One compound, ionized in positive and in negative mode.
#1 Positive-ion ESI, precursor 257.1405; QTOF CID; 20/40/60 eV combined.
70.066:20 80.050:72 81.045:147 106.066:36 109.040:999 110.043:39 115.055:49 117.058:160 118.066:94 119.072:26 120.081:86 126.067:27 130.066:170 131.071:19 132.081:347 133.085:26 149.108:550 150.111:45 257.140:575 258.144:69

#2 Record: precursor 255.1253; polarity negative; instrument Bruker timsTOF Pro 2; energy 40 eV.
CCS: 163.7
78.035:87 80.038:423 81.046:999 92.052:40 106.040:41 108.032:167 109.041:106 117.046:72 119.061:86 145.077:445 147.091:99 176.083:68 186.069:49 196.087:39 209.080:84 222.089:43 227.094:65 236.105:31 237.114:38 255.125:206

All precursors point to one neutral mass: 256.1332 from 257.1405 as [M+H]+; 256.1326 from 255.1253 as [M-H]-.
formula: C14H16N4O
fragments: from the [M+H]+ precursor, 149.108 C9H13N2+, 132.081 C9H10N+, 130.066 C9H8N+, 117.058 C8H7N+, 109.040 C5H5N2O+
smiles: Cc1nc(C(=O)N2CCCC2c2cccnc2)c[nH]1
